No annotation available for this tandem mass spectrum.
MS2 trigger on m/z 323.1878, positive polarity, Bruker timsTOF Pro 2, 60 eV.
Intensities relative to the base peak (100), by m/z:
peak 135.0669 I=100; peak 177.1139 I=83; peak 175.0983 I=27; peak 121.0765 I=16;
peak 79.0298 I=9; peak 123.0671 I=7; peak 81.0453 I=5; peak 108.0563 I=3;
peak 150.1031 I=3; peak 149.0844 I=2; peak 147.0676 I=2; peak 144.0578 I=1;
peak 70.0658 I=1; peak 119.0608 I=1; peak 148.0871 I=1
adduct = [M+H]+
neutral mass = 322.1794
precursor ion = C19H23N4O+
fragments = 177.1139 C9H13N4+, 175.0983 C9H11N4+, 135.0669 C6H7N4+, 123.0671 C5H7N4+, 79.0298 C4H3N2+
formula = C19H22N4O
rdbe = 11
groups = phenol, benzene ring, pyrrolidine, pyrimidine
smiles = Oc1ccc(C2=CCN(c3cc(N4CCCC4)ncn3)CC2)cc1
name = 4-{1-[6-(pyrrolidin-1-yl)pyrimidin-4-yl]-1,2,3,6-tetrahydropyridin-4-yl}phenol
